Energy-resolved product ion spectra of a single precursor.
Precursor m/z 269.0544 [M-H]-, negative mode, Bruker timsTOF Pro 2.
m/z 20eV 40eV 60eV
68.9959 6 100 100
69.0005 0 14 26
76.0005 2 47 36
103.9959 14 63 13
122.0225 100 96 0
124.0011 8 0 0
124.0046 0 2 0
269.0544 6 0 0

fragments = 103.9959 C3F2NO-; 76.0005 C2F2N-; 68.9959 CF3-
formula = C12H9F3N2O2
smiles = O=C(NCC(F)(F)F)c1cc(-c2ccccc2)no1
